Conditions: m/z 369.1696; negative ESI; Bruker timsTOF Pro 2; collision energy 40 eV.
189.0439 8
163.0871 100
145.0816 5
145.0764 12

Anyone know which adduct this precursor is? [M+Cl]-. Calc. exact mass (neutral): 334.2005. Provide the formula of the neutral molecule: C17H26N4O3. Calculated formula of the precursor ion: C17H26ClN4O3-. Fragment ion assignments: 163.0871 C9H11N2O-, 145.0764 C9H9N2-. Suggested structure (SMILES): Cc1cccc(N(CCC(N)=O)CC(=O)NC(=O)NC(C)(C)C)c1. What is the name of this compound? 3-({2-[(tert-butylcarbamoyl)amino]-2-oxoethyl}(3-methylphenyl)amino)propanamide.
